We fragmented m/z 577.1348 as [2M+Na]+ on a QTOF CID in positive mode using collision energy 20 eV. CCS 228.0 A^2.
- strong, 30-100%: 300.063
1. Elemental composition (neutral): C12H11F4NO2
